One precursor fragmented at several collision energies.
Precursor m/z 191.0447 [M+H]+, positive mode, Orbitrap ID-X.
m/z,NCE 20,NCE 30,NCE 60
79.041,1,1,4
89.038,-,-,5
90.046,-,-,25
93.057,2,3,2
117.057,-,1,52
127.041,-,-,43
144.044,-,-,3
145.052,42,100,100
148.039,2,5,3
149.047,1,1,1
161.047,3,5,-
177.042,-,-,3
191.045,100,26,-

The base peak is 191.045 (C9H7N2O3+) when the collision energy is low and 145.052 (C9H7NO+) when it is high.
{"formula": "C9H6N2O3", "class": "Quinolines and derivatives / Nitroquinolines and derivatives", "name": "Nitroxoline", "smiles": "O=[N+]([O-])c1ccc(O)c2ncccc12"}
